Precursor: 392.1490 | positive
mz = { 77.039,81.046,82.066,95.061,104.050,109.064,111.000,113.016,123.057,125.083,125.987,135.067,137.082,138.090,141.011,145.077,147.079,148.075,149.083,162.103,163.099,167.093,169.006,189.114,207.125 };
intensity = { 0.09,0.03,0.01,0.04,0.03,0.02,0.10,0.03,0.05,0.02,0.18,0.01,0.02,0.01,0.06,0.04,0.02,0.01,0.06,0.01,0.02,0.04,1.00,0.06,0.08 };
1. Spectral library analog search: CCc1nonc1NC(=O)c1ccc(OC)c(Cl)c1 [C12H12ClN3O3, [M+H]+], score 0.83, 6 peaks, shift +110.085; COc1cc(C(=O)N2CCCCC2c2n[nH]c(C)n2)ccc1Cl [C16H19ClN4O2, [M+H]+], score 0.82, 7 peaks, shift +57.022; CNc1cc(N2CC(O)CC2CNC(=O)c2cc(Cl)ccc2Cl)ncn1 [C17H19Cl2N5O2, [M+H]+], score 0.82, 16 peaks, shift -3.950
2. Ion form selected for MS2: [M+H]+
3. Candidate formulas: C13H19F2N7O5 (+0.4 ppm), C14H23FN5O5P (-0.9 ppm), C18H22ClN5O3 (+1.6 ppm), C27H21NS (+5.8 ppm); 118 CHNOPSFCl formulas within 10 ppm
4. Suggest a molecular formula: C18H22ClN5O3
5. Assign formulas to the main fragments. 207.125 C10H15N4O+, 189.114 C10H13N4+, 169.006 C8H6ClO2+, 167.093 C7H11N4O+, 149.083 C7H9N4+, 141.011 C7H6ClO+, 111.000 C6H4Cl+, 77.039 C6H5+
6. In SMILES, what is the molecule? CNc1cc(N2CC(O)CC2CNC(=O)c2ccc(OC)cc2Cl)ncn1
7. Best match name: 2-chloro-N-{[(2R,4R)-4-hydroxy-1-[6-(methylamino)pyrimidin-4-yl]pyrrolidin-2-yl]methyl}-4-methoxybenzamide
8. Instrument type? Bruker timsTOF Pro 2
9. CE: 60 eV
10. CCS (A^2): 195.0
